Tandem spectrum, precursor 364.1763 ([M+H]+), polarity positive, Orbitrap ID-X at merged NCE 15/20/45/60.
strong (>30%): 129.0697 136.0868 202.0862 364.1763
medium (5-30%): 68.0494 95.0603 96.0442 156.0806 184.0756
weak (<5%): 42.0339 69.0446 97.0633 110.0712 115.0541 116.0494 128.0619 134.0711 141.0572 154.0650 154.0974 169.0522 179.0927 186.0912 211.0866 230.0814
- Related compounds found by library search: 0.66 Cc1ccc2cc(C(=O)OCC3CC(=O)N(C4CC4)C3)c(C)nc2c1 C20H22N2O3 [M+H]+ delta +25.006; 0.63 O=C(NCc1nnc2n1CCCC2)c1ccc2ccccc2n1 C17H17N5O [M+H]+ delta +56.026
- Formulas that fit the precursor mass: C20H29NOS2 (-0.1 ppm), C12H22F5N5O2 (-0.9 ppm), C20H21N5O2 (-1.4 ppm), C11H23FN9O2P (-1.7 ppm), C14H26ClF4N3O (-2.8 ppm); 27 CHNOPSFCl formulas within 5 ppm
- Give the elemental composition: C20H21N5O2
- Fragment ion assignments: 184.0756 C12H10NO+; 156.0806 C11H10N+; 136.0868 C7H10N3+
- Sum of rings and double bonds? 13
- Which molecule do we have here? N-{3-methyl-5H,6H,7H,8H-[1,2,4]triazolo[4,3-a]pyridin-6-yl}-5-(3-methylphenoxy)pyridine-2-carboxamide
- Give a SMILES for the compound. Cc1cccc(Oc2ccc(C(=O)NC3CCc4nnc(C)n4C3)nc2)c1
